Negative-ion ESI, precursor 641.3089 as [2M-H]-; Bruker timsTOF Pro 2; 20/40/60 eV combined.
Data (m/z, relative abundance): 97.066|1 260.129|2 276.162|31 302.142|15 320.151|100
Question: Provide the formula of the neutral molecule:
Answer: C17H23NO5
Question: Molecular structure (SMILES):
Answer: CC(C)(CC(=O)O)CC(=O)NCc1ccc2c(c1)OCCCO2
